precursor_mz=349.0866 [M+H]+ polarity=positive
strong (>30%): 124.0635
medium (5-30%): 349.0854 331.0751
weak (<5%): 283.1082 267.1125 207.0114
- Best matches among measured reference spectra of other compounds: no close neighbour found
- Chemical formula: C16H16N2O5S
- Assign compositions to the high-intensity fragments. 331.0751 C16H15N2O4S+, 124.0635 C6H8N2O+
- Which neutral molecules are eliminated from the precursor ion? H2O (water) to 331.0751
- Structural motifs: carboxylic acid, sulfonamide, benzene ring, pyridine
- Identify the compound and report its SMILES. Cc1ccc(NS(=O)(=O)c2cc(C(=O)O)cc3c2CCC3)c(O)n1
- Instrument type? Bruker timsTOF Pro 2
- Energy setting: 20 eV
- Collision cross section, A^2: 175.6
